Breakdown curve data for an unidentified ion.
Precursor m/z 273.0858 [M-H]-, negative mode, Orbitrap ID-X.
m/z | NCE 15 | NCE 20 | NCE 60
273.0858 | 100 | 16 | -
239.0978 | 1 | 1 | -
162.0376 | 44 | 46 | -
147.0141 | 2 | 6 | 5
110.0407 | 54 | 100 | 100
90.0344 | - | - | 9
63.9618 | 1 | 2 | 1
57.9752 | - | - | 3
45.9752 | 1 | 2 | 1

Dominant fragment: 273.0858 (C15H14FN2S-) at low energy, 110.0407 (C6H5FN-) at high energy.
- Peak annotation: 162.0376 C9H8NS-, 110.0407 C6H5FN-
- What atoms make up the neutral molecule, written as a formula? C15H15FN2S
- In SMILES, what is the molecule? CC(NC(=S)Nc1ccc(F)cc1)c1ccccc1
